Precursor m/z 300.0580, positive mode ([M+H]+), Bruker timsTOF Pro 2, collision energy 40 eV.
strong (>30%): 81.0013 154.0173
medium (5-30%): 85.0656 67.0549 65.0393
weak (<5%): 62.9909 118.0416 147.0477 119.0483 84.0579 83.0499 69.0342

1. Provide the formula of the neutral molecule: C12H14ClN3O2S
2. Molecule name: 5-chloro-6-{[1-(1-methanesulfonylcyclopropyl)ethyl]amino}pyridine-3-carbonitrile
3. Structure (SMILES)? CC(Nc1ncc(C#N)cc1Cl)C1(S(C)(=O)=O)CC1
